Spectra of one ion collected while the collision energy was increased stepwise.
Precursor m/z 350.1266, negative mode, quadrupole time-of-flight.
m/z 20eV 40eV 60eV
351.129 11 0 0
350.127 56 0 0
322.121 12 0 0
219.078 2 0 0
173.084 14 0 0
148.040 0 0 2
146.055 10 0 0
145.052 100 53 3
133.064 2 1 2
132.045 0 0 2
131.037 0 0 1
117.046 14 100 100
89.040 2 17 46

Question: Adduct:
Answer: [M-H]-
Question: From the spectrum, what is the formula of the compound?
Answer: C18H17N5O3
Question: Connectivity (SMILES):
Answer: Cc1cc2c(cc1NC(=O)C(C)n1nnc(-c3ccccc3)n1)OCO2
